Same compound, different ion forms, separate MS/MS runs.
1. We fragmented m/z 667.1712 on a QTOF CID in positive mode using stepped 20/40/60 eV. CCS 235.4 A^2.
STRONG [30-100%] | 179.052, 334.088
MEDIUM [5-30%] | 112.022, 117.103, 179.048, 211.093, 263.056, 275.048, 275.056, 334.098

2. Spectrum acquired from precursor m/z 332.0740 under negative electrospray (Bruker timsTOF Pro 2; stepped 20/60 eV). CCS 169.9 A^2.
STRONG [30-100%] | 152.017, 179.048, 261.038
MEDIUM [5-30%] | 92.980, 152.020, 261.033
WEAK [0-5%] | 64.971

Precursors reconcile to 333.0820 from 667.1712 as [2M+H]+, 333.0813 from 332.0740 as [M-H]-.
Neutral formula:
C12H19N3O4S2
Exercise: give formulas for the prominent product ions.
from the [M-H]- precursor, 261.038 C9H13N2O3S2-; 179.048 C5H11N2O3S-; 152.017 C7H6NOS-; 92.980 C5HS-; 64.971 HO2S-
Best-matching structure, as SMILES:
CC(=O)NCc1ccc(S(=O)(=O)N(C)CC(=O)N(C)C)s1
